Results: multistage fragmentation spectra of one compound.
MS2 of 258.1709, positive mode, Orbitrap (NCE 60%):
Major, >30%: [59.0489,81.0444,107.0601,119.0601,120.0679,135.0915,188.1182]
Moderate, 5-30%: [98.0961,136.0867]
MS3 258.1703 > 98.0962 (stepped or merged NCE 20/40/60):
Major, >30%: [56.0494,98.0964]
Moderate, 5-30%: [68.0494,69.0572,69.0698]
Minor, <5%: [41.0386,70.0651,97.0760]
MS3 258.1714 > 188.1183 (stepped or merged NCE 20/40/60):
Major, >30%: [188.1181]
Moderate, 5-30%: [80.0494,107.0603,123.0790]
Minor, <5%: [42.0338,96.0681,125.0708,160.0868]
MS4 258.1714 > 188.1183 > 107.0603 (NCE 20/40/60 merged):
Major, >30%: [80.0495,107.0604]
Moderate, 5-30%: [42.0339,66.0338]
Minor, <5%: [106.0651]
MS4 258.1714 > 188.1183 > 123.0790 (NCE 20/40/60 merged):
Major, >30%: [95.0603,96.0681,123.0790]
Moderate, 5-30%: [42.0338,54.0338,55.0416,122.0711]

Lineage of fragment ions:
C14H20N5+ -(C3H6N2)-> C11H14N3+ -(C5H7N)-> C6H7N2+
C14H20N5+ -(C3H6N2)-> C11H14N3+ -(C5H5)-> C6H9N3+
Adduct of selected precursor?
[M+H]+
From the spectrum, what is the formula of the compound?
C14H19N5
Please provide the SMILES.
n1c(C)cnc(C)c1N1CCC(c2ncc[nH]2)CC1
